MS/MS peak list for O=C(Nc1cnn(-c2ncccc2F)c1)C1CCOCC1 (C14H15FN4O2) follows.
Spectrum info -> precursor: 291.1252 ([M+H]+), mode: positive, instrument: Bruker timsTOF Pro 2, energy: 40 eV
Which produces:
67.056 5
85.066 27
96.025 17
123.037 50
125.052 72
132.057 24
137.052 5
150.047 9
152.063 100
177.058 30
178.042 8
179.074 74
189.058 5
205.053 9
205.089 7
229.089 6
CCS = 169.5
